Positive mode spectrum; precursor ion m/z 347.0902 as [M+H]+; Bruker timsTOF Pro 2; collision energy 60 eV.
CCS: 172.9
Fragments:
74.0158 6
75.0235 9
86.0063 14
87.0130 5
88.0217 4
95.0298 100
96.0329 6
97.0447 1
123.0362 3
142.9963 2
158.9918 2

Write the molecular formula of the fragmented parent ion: C14H20FN2O3S2+. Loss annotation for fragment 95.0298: C8H16N2O3S2. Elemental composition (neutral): C14H19FN2O3S2. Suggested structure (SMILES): c1ccc(F)cc1S(=O)(=O)N1CSCC1C(=O)NC(C)(C)C. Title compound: N-tert-butyl-3-(3-fluorobenzenesulfonyl)-1,3-thiazolidine-4-carboxamide.
